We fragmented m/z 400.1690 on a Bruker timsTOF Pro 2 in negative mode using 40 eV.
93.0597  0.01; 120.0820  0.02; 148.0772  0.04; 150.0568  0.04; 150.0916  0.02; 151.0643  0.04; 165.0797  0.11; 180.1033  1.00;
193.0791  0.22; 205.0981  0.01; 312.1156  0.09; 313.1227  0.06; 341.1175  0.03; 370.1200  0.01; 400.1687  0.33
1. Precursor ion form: [M-H]-
2. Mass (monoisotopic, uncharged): 401.1751
3. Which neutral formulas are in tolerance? C21H24FN3O4 (+3.0 ppm), C14H32N3O6PS (+3.3 ppm), C14H21F2N9O3 (+6.8 ppm); 103 CHNOPSFCl formulas within 10 ppm
4. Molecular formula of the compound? C21H24FN3O4
5. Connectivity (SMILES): CCCc1c(C(=O)Nc2ccc(F)c(N3CCCC3=O)c2)[nH]c(C)c1C(=O)OC
6. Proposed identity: methyl 5-{[4-fluoro-3-(2-oxopyrrolidin-1-yl)phenyl]carbamoyl}-2-methyl-4-propyl-1H-pyrrole-3-carboxylate
